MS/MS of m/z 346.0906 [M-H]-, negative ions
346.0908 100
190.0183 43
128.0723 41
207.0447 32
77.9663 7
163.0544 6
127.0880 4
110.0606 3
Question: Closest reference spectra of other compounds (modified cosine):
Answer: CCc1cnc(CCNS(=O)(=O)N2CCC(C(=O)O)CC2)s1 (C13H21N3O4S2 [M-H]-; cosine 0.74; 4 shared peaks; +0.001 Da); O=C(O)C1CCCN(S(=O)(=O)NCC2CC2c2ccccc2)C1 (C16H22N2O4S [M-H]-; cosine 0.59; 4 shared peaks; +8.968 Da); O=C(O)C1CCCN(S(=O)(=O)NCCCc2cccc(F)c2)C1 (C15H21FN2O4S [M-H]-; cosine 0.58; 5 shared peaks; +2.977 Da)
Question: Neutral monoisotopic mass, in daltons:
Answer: 347.0973
Question: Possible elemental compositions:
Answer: C13H21N3O4S2 (+1.5 ppm), C15H23Cl2N3S (-3.2 ppm), C12H16F2N5O3P (+5.7 ppm), C17H17NO7 (-7.6 ppm); 86 CHNOPSFCl formulas within 10 ppm
Question: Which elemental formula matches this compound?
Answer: C13H21N3O4S2
Question: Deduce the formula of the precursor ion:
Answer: C13H20N3O4S2-
Question: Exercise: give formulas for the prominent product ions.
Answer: 207.0447 C6H11N2O4S-; 190.0183 C6H8NO4S-; 163.0544 C5H11N2O2S-; 128.0723 C6H10NO2-; 77.9663 NO2S-
Question: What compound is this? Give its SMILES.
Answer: CCc1cnc(CCNS(=O)(=O)N2CCCC(C(=O)O)C2)s1
Question: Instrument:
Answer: Bruker timsTOF Pro 2
Question: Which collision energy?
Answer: 20 eV
Question: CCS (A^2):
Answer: 177.4
